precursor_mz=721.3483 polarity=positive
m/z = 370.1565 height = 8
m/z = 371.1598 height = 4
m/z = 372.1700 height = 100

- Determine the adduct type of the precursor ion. [2M+Na]+
- Based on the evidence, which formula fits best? C18H24FN3O3
- Which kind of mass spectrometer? Bruker timsTOF Pro 2
- Energy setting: 40 eV
- CCS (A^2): 262.5
